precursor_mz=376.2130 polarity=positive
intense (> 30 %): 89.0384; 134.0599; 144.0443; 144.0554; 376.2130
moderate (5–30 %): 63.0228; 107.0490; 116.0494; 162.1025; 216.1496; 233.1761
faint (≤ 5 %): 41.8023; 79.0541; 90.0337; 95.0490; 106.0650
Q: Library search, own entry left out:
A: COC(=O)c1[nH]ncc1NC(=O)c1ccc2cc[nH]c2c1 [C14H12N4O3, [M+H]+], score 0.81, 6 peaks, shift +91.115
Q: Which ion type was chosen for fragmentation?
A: [M+H]+
Q: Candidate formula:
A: C22H25N5O
Q: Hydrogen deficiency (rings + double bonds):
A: 13
Q: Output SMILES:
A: O=C(NC1CCN(c2cc3c(nn2)CCCC3)CC1)c1cccc2[nH]ccc12
Q: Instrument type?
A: Orbitrap ID-X, MSn scans merged into one pseudo-MS2
Q: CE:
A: stepped or merged NCE 20/40/45/60
